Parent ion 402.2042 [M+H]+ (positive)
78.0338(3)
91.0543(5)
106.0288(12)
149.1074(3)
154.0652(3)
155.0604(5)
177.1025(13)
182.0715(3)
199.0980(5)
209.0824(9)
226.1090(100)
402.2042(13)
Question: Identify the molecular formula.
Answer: C22H23N7O
Question: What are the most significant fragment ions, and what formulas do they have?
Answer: 226.1090 C12H12N5+; 209.0824 C12H9N4+; 177.1025 C10H13N2O+; 149.1074 C9H13N2+; 106.0288 C6H4NO+; 91.0543 C7H7+
Question: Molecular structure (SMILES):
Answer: c1cc(C(=O)NCC(C)(C)n2nc(-c3ccc(C)cc3)c3c(N)ncnc32)ccn1
Question: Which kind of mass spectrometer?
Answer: Orbitrap ID-X, MSn scans merged into one pseudo-MS2
Question: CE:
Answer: stepped or merged NCE 20/30/40/60
